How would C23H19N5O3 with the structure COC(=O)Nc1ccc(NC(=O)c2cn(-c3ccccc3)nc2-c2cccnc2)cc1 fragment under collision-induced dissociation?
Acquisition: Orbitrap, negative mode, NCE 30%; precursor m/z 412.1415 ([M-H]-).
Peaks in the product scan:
<mz_values>116.0503 159.0195 191.0457 220.0875 380.1153 412.1419</mz_values>
<intensity_values>8 61 100 69 8 13</intensity_values>
<annotation>"" "C8H3N2O2-" "C9H7N2O3-" "C14H10N3-" "C22H14N5O2-" "C23H18N5O3-"</annotation>
